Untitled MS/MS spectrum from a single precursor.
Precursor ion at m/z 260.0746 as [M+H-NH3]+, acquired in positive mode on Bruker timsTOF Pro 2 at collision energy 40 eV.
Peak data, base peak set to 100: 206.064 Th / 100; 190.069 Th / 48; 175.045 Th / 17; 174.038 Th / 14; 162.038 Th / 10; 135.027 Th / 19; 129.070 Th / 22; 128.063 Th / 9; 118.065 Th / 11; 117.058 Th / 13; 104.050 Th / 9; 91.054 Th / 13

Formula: C14H16N2O2S
Smiles: CCc1sc(=O)n(CCC(N)=O)c1-c1ccccc1
Name: 3-(5-ethyl-2-oxo-4-phenyl-2,3-dihydro-1,3-thiazol-3-yl)propanamide
